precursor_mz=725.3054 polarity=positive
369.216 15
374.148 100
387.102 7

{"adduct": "[2M+Na]+", "neutral_mass": "351.1583", "formula": "C20H21N3O3", "precursor_ion": "C40H42N6NaO6+", "instrument": "Bruker timsTOF Pro 2", "collision_energy": "40 eV", "ccs": "263.4"}
